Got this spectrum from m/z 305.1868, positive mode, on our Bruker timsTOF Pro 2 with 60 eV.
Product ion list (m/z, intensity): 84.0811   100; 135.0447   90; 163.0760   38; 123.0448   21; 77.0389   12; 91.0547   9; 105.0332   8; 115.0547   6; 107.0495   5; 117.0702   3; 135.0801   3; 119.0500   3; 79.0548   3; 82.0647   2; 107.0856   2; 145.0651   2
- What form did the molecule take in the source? [M+H]+
- Neutral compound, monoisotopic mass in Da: 304.1787
- Possible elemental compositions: C10H24N8OS (+0.5 ppm), C17H24N2O3 (+2.7 ppm), C14H28N2O3S (-8.4 ppm); 16 CHNOPSFCl formulas within 10 ppm
- Formula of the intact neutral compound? C17H24N2O3
- Hydrogen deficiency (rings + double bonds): 7
- Annotated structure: NC1CCCN(C(=O)CCc2ccc3c(c2)OCCCO3)C1
